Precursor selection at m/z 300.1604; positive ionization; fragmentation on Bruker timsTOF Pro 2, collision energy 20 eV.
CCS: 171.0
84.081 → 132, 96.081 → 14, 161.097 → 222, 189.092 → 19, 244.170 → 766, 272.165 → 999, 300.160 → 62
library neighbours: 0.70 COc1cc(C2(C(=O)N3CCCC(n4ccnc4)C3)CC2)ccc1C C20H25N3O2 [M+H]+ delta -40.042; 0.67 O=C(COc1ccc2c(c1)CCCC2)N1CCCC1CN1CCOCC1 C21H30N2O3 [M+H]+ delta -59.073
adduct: [M+H-H2O]+
formula: C18H23NO4
precursor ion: C18H22NO3+
fragments: 272.165 C17H22NO2+, 244.170 C16H22NO+, 161.097 C11H13O+, 84.081 C5H10N+
smiles: c1(CC2(C(=O)N3CCOC(CC(=O)O)C3)CCC2)ccccc1
name: 2-[4-(1-benzylcyclobutanecarbonyl)morpholin-2-yl]acetic acid
